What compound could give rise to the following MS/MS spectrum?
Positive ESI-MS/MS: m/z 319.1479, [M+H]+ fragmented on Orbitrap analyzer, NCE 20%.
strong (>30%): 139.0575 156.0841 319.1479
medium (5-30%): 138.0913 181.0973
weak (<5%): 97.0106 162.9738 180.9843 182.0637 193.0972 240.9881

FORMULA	C17H22N2O2S
SMILES	CCOc1ccc(NC(=O)NCC(C)(C)c2ccsc2)cc1
